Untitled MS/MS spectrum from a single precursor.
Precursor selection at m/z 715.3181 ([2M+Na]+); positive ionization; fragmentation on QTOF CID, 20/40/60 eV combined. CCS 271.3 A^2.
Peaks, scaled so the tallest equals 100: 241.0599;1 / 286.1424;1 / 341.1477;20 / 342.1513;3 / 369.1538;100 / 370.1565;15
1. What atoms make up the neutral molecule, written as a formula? C17H22N4O4
2. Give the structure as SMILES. C1CCOC1COC(C)C(=O)Nc1cn(-c2cccc(OC)c2)nn1
3. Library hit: N-[1-(3-methoxyphenyl)-1H-1,2,3-triazol-4-yl]-2-[(oxolan-2-yl)methoxy]propanamide
